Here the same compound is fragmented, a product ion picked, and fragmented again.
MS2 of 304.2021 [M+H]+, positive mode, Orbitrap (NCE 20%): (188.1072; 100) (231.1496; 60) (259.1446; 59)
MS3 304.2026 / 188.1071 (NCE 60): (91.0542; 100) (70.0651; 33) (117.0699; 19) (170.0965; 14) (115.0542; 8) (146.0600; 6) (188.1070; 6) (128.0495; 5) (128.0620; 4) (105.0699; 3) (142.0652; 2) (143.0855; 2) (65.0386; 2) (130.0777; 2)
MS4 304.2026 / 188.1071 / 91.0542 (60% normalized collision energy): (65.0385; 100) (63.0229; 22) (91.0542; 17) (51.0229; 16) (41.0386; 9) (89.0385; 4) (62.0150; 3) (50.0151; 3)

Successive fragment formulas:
C17H26N3O2+, minus C5H12N2O gives C12H14NO+, minus C5H7NO gives C7H7+
Q: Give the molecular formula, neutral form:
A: C17H25N3O2
Q: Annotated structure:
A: CC(NC(=O)N1CCCC1Cc1ccccc1)C(=O)N(C)C
